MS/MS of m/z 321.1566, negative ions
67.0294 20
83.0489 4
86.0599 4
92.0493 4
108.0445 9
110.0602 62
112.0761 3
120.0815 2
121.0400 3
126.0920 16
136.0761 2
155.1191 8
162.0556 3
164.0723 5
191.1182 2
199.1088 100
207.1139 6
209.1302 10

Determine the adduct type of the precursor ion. [M-H]-. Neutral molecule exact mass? 322.1641. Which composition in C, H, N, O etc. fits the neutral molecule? C15H22N4O4. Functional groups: carboxylic acid; amide; piperidine; pyrazole. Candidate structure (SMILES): CN(C)C(=O)C1CCC(C(=O)O)N(C(=O)CCn2cccn2)C1. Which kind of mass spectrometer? Bruker timsTOF Pro 2. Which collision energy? 40 eV. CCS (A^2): 179.6.
